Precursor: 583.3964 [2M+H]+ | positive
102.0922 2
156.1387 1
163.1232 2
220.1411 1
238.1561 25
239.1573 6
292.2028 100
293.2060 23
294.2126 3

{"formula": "C16H25N3O2", "precursor_ion": "C32H51N6O4+", "fragments": "292.2028 C16H26N3O2+; 238.1561 C12H20N3O2+", "rdbe": "6", "smiles": "Cc1n[nH]c(C)c1CC(=O)N1CCCC(OCC2CC2)C1", "name": "1-[3-(cyclopropylmethoxy)piperidin-1-yl]-2-(3,5-dimethyl-1H-pyrazol-4-yl)ethan-1-one", "instrument": "Bruker timsTOF Pro 2", "collision_energy": "40 eV", "ccs": "248.5"}
